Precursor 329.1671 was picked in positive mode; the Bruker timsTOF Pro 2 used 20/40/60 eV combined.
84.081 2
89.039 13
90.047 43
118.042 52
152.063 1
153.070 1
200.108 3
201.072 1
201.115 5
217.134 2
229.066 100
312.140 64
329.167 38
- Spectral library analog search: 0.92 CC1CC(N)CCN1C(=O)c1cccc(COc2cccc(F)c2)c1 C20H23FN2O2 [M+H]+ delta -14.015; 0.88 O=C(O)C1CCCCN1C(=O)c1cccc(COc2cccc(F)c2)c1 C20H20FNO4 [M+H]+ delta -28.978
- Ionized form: [M+H]+
- Candidate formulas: C19H21FN2O2 (+3.4 ppm), C16H25ClF4 (+5.3 ppm), C24H21F (-8.9 ppm); 42 CHNOPSFCl formulas within 10 ppm
- Chemical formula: C19H21FN2O2
- Deduce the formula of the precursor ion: C19H22FN2O2+
- Peak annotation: 312.140 C19H19FNO2+; 229.066 C14H10FO2+; 90.047 C7H6+
- Give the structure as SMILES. C1CCC(N)CN1C(=O)c1cccc(COc2cccc(F)c2)c1
